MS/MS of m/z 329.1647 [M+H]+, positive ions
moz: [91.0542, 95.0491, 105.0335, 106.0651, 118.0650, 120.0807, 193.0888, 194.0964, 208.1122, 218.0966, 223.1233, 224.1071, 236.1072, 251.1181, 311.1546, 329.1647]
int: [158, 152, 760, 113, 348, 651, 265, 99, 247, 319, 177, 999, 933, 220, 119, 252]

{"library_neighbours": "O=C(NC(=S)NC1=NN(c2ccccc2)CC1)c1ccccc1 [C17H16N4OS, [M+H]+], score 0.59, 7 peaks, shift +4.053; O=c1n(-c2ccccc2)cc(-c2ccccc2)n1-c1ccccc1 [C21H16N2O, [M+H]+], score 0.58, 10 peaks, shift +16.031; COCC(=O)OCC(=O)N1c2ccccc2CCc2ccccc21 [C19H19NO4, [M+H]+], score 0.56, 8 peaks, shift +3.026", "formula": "C22H20N2O", "precursor_ion": "C22H21N2O+", "fragments": "236.1072 C16H14NO+; 224.1071 C15H14NO+; 218.0966 C16H12N+; 208.1122 C15H14N+; 193.0888 C14H11N+; 120.0807 C8H10N+; 118.0650 C8H8N+; 105.0335 C7H5O+", "smiles": "O=C(c1ccccc1)C1N(c2ccccc2)CCN1c1ccccc1", "instrument": "Orbitrap ID-X", "collision_energy": "merged NCE 20/30/60"}
